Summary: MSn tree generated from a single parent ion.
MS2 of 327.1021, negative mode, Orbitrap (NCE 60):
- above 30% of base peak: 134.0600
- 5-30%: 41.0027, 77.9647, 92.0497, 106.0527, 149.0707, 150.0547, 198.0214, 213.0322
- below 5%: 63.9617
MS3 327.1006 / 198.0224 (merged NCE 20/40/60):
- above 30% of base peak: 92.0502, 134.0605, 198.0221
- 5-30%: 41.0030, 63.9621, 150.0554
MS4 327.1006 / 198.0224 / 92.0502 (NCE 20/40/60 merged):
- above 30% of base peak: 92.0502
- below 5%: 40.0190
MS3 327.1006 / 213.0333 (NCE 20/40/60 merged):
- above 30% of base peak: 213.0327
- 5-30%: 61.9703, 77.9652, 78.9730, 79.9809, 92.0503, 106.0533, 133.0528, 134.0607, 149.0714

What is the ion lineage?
C14H19N2O5S-, minus C6H11NO2 gives C8H8NO3S-, minus C2H2O3S gives C6H6N-
C14H19N2O5S-, minus C6H10O2 gives C8H9N2O3S-
ADDUCT	[M-H]-
FORMULA	C14H20N2O5S
SMILES	CC(=O)Nc1ccc(S(=O)(=O)NC(CC(C)C)C(=O)O)cc1
